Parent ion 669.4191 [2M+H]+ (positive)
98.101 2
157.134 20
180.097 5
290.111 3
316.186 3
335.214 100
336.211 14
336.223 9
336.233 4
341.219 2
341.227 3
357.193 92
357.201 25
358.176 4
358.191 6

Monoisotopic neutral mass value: 334.2057. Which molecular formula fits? C19H27FN2O2. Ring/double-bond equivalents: 7. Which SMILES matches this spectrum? C(=O)(C(C)CCc1ccccc1F)N1CCC(CNC(C)=O)CC1. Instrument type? Bruker timsTOF Pro 2. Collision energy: 40 eV. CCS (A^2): 254.3.
